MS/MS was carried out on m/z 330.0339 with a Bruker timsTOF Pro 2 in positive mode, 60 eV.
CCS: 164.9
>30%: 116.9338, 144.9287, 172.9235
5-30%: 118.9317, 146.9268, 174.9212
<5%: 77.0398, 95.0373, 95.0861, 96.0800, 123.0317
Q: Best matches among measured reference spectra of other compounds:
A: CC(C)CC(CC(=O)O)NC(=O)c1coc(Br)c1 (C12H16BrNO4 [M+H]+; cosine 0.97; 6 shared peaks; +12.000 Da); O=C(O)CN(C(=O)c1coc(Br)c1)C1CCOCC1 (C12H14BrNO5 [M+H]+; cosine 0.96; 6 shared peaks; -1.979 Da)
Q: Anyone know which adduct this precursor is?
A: [M+H]+
Q: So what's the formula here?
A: C13H16BrNO4
Q: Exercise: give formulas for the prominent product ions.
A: 172.9235 C5H2BrO2+, 144.9287 C4H2BrO+, 116.9338 C3H2Br+
Q: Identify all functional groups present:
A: carboxylic acid, amide, furan, aryl bromide
Q: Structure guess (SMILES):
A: O=C(O)CC1CCCN(C(=O)c2coc(Br)c2)CC1
